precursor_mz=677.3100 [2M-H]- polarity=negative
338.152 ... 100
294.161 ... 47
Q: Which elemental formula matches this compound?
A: C19H21N3O3
Q: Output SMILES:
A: O=C(O)c1ccccc1C1CCN(C(=O)c2n[nH]c3c2CCC3)CC1
Q: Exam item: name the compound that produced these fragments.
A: 2-(1-{1H,4H,5H,6H-cyclopenta[c]pyrazole-3-carbonyl}piperidin-4-yl)benzoic acid
Q: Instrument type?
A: Bruker timsTOF Pro 2
Q: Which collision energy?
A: 20/40/60 eV combined
Q: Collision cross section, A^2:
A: 260.8
